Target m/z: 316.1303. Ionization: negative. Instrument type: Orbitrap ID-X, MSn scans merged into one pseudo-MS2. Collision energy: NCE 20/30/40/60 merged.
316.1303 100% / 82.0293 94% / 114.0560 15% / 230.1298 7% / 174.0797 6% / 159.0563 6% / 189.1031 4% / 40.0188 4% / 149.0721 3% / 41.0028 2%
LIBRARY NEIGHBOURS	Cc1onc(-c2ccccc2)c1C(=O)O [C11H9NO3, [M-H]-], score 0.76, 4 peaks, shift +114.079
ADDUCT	[M-H]-
CANDIDATE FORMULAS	C16H19N3O4 (+0.1 ppm), C13H20FN3O5 (-3.5 ppm), C17H15N7 (-4.2 ppm), C17H20FN3S (+4.4 ppm); 20 CHNOPSFCl formulas within 5 ppm
FORMULA	C16H19N3O4
PRECURSOR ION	C16H18N3O4-
FRAGMENTS	230.1298 C13H16N3O-, 114.0560 C5H8NO2-, 82.0293 C4H4NO-
RDBE	9
SMILES	Cc1cc(-n2c(C)cc(C(=O)N3CCCC3C(=O)O)c2C)no1
